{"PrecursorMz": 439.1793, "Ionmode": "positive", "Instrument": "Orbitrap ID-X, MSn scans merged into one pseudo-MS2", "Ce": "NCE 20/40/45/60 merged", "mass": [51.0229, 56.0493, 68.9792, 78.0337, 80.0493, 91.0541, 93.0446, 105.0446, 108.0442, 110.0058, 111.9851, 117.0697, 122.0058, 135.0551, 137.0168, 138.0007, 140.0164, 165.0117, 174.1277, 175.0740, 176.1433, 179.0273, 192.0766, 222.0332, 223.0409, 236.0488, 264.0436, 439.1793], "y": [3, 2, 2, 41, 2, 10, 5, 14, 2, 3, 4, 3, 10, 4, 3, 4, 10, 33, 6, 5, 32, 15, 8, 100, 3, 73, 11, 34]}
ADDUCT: [M+H]+
FORMULA: C23H26N4O3S
FRAGMENTS: 236.0488 C10H10N3O2S+; 222.0332 C9H8N3O2S+; 78.0337 C5H4N+
RDBE: 13
SMILES: Cn1c(=O)c2c(SCC(=O)N3CCC(Cc4ccccc4)CC3)ccnc2n(C)c1=O
